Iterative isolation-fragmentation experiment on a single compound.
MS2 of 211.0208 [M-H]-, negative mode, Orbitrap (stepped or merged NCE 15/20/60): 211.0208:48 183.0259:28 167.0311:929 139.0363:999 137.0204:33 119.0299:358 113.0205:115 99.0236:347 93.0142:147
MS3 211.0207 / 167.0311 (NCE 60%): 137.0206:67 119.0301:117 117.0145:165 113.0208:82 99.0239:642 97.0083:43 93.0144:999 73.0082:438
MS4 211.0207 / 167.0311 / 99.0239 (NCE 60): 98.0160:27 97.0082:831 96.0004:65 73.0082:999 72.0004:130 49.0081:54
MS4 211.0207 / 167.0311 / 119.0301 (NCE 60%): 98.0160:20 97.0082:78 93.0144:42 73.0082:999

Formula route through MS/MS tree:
C10H5F2O3-, minus CO2 gives C9H5F2O-, minus CHFO gives C8H4F-
1. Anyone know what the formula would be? C10H6F2O3
2. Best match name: 5,7-difluoro-3-methyl-1-benzofuran-2-carboxylic acid
3. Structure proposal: Cc1c(C(=O)O)oc2c(F)cc(F)cc12
